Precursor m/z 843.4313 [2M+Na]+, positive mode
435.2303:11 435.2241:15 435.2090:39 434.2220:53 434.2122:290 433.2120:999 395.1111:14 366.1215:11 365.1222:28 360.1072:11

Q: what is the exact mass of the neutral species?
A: 410.2206
Q: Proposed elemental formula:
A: C24H30N2O4
Q: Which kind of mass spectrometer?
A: Bruker timsTOF Pro 2
Q: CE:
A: 40 eV
Q: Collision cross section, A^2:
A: 279.7
